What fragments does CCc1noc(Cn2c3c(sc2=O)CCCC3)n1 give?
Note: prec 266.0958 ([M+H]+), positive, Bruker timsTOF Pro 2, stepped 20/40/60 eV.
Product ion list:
140.054/100% [C7H10NS+]
156.048/81% [C7H10NOS+]
266.096/41% [C12H16N3O2S+]
168.049/38% [C8H10NOS+]
112.022/34% [C5H6NS+]
206.129/20%
79.055/17%
98.006/17% [C4H4NS+]
108.081/14%
77.039/14%
111.056/13% [C5H7N2O+]
112.064/12% [C5H8N2O+]
CCS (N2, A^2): 157.6
